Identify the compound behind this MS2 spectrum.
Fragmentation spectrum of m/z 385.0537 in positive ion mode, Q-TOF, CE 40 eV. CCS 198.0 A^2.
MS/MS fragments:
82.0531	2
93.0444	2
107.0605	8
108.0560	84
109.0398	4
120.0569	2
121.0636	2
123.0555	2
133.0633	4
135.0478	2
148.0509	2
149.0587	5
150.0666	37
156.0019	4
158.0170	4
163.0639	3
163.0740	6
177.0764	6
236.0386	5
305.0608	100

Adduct [M+H]+ -> M = 385.0537 - 1.0073 = 384.0464 Da
Accurate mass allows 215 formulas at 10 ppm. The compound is C15H14ClFN4O3S (+1.3 ppm, 10 rings plus double bonds).
Proposed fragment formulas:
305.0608 C14H11ClFN4O+, loss of CH4O2S
177.0764 C8H9N4O+, loss of C7H6ClFO2S
158.0170 C7H6ClFN+, loss of C8H9N3O3S
150.0666 C7H8N3O+, loss of C8H7ClFNO2S
108.0560 C5H6N3+, loss of C10H9ClFNO3S
Hit: N-(4-chloro-2-fluorophenyl)-N-{[3-(1-methyl-1H-pyrazol-4-yl)-1,2-oxazol-5-yl]methyl}methanesulfonamide, C15H14ClFN4O3S, Cn1cc(-c2cc(CN(c3ccc(Cl)cc3F)S(C)(=O)=O)on2)cn1
